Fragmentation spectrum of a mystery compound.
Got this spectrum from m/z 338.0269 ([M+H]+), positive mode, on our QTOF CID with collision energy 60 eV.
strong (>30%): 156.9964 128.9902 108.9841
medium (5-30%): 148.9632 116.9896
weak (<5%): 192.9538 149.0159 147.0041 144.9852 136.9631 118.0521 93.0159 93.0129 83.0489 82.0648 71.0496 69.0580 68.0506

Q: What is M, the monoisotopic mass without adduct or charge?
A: 337.0187
Q: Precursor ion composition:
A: C12H14ClFNO5S+
Q: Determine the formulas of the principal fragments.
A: 192.9538 C6H3ClFO2S+; 128.9902 C6H3ClF+; 108.9841 C6H2Cl+
Q: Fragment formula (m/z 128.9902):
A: C6H3ClF+
Q: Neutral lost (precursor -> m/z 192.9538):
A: C6H11NO3
Q: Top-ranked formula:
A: C12H13ClFNO5S
Q: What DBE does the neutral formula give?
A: 6
Q: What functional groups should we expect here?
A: carboxylic acid, sulfonamide, benzene ring, aryl fluoride, aryl chloride
Q: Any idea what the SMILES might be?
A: O=C(O)C(NS(=O)(=O)c1cccc(Cl)c1F)C1CCOC1
